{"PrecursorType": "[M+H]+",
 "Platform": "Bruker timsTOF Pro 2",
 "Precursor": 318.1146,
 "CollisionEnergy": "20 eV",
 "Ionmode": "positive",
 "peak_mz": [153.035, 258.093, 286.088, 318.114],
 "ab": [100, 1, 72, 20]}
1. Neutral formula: C17H16FNO4
2. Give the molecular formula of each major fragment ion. 286.088 C16H13FNO3+, 153.035 C8H6FO2+
3. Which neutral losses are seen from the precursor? CH4O (methanol) to 286.088
4. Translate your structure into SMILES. COC(=O)c1cc(C)cc(NC(=O)c2cc(F)ccc2OC)c1
